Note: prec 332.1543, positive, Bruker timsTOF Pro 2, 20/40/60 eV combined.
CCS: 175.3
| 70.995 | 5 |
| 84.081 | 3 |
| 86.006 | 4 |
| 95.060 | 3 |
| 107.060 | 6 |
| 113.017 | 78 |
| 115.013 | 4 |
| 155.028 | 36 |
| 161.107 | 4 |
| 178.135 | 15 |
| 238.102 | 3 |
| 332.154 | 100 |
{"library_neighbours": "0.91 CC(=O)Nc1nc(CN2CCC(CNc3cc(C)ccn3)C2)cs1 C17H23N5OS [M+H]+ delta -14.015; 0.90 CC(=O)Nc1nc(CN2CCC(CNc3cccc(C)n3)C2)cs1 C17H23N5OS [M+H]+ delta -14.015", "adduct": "[M+H]+", "formula": "C16H21N5OS", "smiles": "CC(=O)Nc1nc(CN2CCC(CNc3ccccn3)C2)cs1"}
